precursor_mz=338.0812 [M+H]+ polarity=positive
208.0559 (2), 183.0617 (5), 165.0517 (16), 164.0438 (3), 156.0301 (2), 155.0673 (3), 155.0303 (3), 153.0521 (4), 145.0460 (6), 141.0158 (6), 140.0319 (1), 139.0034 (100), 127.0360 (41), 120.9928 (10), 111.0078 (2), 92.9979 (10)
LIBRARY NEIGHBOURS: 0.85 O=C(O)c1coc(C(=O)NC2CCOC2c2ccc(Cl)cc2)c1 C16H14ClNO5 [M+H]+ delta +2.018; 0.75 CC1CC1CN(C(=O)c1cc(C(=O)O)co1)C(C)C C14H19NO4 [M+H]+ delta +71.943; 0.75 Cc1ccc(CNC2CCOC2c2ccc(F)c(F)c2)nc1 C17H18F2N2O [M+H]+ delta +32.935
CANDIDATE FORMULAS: C9H10F3N7O4 (-2.1 ppm), C16H13F2NO5 (-6.7 ppm), C20H10F3NO (+7.3 ppm), C13H18F2NO3PS (+7.8 ppm), C17H17F2NS2 (-9.3 ppm); 93 CHNOPSFCl formulas within 10 ppm
FORMULA: C16H13F2NO5
FRAGMENTS: 165.0517 C10H7F2+, 141.0158 C7H3F2O+, 127.0360 C7H5F2+
GROUPS: carboxylic acid; amide; benzene ring; furan; aryl fluoride
SMILES: O=C(O)c1coc(C(=O)NC2CCOC2c2ccc(F)c(F)c2)c1
INSTRUMENT: Bruker timsTOF Pro 2
COLLISION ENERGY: 40 eV
CCS: 177.2
